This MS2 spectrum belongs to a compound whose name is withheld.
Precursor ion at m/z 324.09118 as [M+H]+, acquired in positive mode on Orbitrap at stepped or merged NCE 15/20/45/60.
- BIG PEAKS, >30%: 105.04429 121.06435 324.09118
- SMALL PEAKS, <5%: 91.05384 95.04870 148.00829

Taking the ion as [M+H]+, the neutral mass is 324.09118 - 1.0073 = 323.0839 Da.
Formula: C16H13N5OS, -0.5 ppm, RDBE 13 (one of 32 candidates at 5 ppm).
Key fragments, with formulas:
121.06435 C8H9O+, loss of C8H5N5S; methoxybenzyl
91.05384 C7H7+, loss of C9H7N5OS; benzyl/tropylium
Product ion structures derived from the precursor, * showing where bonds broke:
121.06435 *Cc1ccc(OC)cc1
91.05384 *Cc1ccc(*)cc1
Compound: COc1ccc(Cc2nn3c(-c4cccnc4)nnc3s2)cc1; Formula: C16H13N5OS
